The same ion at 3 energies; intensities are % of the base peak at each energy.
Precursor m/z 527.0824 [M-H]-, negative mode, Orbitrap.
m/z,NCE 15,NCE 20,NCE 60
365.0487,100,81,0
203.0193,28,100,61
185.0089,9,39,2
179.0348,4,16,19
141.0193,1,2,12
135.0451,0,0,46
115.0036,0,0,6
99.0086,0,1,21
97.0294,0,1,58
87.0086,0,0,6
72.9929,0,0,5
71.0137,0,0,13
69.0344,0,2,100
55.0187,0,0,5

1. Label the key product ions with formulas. 365.0487 C16H13O10-; 203.0193 C7H7O7-; 185.0089 C7H5O6-; 179.0348 C9H7O4-; 141.0193 C6H5O4-; 135.0451 C8H7O2-; 99.0086 C4H3O3-; 97.0294 C5H5O2-
2. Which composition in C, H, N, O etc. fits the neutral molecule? C25H20O13
3. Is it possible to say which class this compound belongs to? Tetracarboxylic acids and derivatives
4. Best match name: (2S,3R,4R)-3,4-bis[[(E)-3-(3,4-dihydroxyphenyl)prop-2-enoyl]oxy]-3,4-dihydro-2H-pyran-2,6-dicarboxylic acid
5. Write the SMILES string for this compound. O=C(C=Cc1ccc(O)c(O)c1)OC1C=C(C(=O)O)OC(C(=O)O)C1OC(=O)C=Cc1ccc(O)c(O)c1
